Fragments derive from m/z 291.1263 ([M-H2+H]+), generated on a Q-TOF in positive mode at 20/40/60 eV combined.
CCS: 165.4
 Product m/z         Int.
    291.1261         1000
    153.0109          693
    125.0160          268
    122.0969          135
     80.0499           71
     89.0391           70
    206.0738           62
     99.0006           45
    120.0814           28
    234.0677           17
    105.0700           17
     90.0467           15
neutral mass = 292.1342
formula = C16H21ClN2O
precursor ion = C16H20ClN2O+
fragments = 153.0109 C8H6ClO+, 125.0160 C7H6Cl+, 122.0969 C8H12N+
groups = amide, tertiary amine, benzene ring, pyrrolidine, aryl chloride
smiles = C1CC1N1CCC(CNC(=O)c2ccc(C)cc2Cl)C1
